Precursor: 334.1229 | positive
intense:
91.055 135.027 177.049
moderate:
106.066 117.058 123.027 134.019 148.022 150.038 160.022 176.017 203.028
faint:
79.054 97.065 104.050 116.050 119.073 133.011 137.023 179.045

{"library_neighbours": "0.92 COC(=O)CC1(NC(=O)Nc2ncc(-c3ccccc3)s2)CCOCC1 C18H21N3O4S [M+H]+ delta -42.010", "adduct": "[M+H]+", "formula": "C16H19N3O3S", "smiles": "N(C(=O)NCC1(O)CCOCC1)c1ncc(-c2ccccc2)s1", "instrument": "Bruker timsTOF Pro 2", "collision_energy": "60 eV", "ccs": "180.8"}
